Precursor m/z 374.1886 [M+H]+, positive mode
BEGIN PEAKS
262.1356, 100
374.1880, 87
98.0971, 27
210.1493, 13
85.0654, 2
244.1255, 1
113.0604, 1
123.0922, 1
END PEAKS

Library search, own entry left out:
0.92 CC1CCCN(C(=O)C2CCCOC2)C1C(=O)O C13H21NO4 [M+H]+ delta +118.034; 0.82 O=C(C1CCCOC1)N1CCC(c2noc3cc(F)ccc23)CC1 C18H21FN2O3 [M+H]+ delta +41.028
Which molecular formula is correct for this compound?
C20H24FN3O3
Assigned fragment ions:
262.1356 C14H17FN3O+, 210.1493 C12H20NO2+, 98.0971 C6H12N+
Structural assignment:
O=C(C1CCOCC1)N1CCCCCC1c1noc(-c2ccc(F)cc2)n1
Instrument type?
Bruker timsTOF Pro 2
Collision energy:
20 eV
Collision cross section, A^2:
189.2
